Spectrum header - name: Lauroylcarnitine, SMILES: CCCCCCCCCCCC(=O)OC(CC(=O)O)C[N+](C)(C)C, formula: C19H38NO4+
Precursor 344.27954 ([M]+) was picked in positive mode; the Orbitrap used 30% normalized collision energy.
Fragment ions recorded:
60.08065[13] (C3H10N+)
85.02822[100] (C4H5O2+)
144.10170[3] (C7H14NO2+)
183.17436[5] (C12H23O+)
285.20622[7] (C16H29O4+)
344.27932[16] (C19H38NO4+)
